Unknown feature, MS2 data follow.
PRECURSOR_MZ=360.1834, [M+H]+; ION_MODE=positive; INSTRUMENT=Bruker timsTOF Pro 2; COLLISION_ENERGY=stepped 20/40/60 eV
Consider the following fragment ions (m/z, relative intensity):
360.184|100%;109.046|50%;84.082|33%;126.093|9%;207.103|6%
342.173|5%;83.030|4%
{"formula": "C18H22FN5O2", "smiles": "CC(=O)N1CCC(C)(C(=O)Nc2nnn(Cc3ccccc3F)c2C)C1"}
